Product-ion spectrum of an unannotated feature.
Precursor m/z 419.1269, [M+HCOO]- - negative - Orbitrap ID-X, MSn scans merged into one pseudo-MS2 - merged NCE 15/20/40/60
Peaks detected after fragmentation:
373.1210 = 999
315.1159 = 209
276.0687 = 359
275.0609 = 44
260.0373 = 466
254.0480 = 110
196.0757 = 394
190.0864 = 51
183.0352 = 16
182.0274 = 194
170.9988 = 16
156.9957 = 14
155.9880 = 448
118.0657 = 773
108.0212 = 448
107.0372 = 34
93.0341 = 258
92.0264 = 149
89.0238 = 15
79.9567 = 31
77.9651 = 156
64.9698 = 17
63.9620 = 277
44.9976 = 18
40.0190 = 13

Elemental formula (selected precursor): C20H23N2O6S-. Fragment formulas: 373.1210 C19H21N2O4S-; 276.0687 C14H14NO3S-; 260.0373 C13H10NO3S-; 155.9880 C6H4O3S-; 118.0657 C8H8N-. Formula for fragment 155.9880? C6H4O3S-. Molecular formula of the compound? C19H22N2O4S. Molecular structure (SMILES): CC(NS(=O)(=O)c1ccc(OCC(=O)NC2CC2)cc1)c1ccccc1.
